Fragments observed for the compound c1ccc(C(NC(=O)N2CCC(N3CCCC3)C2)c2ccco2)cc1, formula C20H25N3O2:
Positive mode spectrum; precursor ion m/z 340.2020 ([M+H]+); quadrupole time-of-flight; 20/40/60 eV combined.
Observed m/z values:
Large (over 30%): 157.065. Medium (5 to 30%): 127.055 128.063 129.070. Small (up to 5%): 115.055 340.202.
CCS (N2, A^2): 262.4
